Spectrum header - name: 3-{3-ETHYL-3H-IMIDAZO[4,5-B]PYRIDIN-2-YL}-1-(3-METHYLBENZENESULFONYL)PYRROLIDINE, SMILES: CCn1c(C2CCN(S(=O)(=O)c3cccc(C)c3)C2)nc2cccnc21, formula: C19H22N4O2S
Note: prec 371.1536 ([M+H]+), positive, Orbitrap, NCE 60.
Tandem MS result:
**high (30-100%)** 174.1025 / 172.0868 / 146.0711
**mid (5-30%)** 173.0947 / 160.0868 / 148.0867 / 120.0554 / 109.0646
